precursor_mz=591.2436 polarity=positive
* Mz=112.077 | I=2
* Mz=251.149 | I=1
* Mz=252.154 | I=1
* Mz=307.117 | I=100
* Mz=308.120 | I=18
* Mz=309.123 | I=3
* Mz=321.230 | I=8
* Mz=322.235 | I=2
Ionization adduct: [2M+Na]+
Determine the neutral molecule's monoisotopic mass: 284.1273
Which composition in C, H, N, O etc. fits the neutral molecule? C15H16N4O2
What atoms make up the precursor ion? C30H32N8NaO4+
What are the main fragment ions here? 307.117 C15H16N4NaO2+
Structure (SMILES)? CC(C)c1cc(C(=O)N2CC(=O)Nc3ccccc32)n[nH]1
Instrument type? Bruker timsTOF Pro 2
Energy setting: stepped 20/40/60 eV
Collision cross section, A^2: 242.0
